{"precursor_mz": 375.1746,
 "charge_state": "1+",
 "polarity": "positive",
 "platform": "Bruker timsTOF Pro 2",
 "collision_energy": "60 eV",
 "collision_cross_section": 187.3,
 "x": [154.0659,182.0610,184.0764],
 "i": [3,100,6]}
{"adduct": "[M+H]+", "candidate_formulas": "C12H28ClFN6O2S (+1.7 ppm), C20H26N2O3S (+2.4 ppm), C16H26N2O8 (-4.3 ppm), C11H26N4O10 (+6.5 ppm); 89 CHNOPSFCl formulas within 10 ppm", "formula": "C20H26N2O3S", "fragments": "184.0764 C12H10NO+; 182.0610 C12H8NO+", "smiles": "CC(NCc1cccnc1Oc1cccc(S(C)(=O)=O)c1)C1CCCC1"}
